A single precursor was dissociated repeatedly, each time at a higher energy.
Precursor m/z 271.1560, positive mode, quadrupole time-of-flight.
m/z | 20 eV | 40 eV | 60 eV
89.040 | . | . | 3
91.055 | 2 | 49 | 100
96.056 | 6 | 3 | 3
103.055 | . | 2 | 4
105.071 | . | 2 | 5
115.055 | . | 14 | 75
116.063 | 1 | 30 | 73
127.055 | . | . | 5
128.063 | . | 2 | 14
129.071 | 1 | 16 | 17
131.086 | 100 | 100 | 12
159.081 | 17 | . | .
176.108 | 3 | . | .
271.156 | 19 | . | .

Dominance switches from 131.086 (C10H11+) to 91.055 (C7H7+) across the collision energy range.
Question: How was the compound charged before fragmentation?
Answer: [M+H]+
Question: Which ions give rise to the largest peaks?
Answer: 159.081 C11H11O+, 131.086 C10H11+, 129.071 C10H9+, 128.063 C10H8+, 116.063 C9H8+, 115.055 C9H7+, 91.055 C7H7+
Question: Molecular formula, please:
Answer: C15H18N4O
Question: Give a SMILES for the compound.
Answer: CC(NC(=O)C1(c2cccc(C)c2)CC1)c1nc[nH]n1
